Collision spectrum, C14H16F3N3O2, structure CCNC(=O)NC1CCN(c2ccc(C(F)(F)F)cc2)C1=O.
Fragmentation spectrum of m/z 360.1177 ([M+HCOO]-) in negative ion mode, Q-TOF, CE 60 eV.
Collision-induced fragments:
intense: 126.0433,160.0376,196.0381 | moderate: 98.0625,113.0711,127.0534,186.0523,186.0566
